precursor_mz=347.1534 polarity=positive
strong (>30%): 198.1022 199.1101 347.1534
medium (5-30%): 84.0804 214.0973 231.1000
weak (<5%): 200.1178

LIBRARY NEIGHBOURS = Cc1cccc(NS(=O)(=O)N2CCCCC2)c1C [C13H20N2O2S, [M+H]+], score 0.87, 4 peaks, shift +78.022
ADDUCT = [M+H]+
CANDIDATE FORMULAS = C17H22N4O2S (-0.6 ppm), C17H28ClO3P (-1.0 ppm), C14H29ClFO4P (-4.3 ppm); 34 CHNOPSFCl formulas within 5 ppm
FORMULA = C17H22N4O2S
PRECURSOR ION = C17H23N4O2S+
FRAGMENTS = 199.1101 C12H13N3+; 198.1022 C12H12N3+; 84.0804 C5H10N+
DIAGNOSTIC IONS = 84.0804 = tetrahydropyridinium (piperidine type)
SMILES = c1(C)cc(C)nc(Nc2ccc(S(=O)(=O)N3CCCCC3)cc2)n1
INSTRUMENT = Orbitrap ID-X
COLLISION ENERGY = merged NCE 20/45/60
